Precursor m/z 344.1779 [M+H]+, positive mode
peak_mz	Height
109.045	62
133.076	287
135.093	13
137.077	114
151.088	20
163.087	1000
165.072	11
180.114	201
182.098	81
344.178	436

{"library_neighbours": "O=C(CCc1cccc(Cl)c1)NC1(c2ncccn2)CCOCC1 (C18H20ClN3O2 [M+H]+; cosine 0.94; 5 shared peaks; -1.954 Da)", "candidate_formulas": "C11H29N5O3S2 (-1.6 ppm), C9H23F2N9OS (-2.4 ppm), C19H22FN3O2 (+3.0 ppm), C14H22F5N3O (+6.8 ppm), C24H22FN (-8.8 ppm); 43 CHNOPSFCl formulas within 10 ppm", "formula": "C19H22FN3O2", "precursor_ion": "C19H23FN3O2+", "diagnostic_ions": "109.045 = fluorobenzyl", "smiles": "CC(Cc1ccccc1F)C(=O)NC1(c2ncccn2)CCOCC1", "instrument": "Bruker timsTOF Pro 2", "collision_energy": "20 eV", "ccs": "172.8"}
